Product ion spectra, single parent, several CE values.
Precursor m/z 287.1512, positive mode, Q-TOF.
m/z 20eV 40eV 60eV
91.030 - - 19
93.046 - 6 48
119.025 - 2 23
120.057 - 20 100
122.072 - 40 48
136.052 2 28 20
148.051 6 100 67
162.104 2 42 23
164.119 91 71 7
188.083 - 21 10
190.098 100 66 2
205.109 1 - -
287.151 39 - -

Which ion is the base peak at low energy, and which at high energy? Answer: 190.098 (C10H12N3O+) and 120.057 (C6H6N3+), respectively.
Anyone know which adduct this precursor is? [M+H]+. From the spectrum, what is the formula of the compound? C15H18N4O2. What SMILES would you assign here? o1ccc(CNC(=O)Nc2cccnc2N2CCCC2)c1.
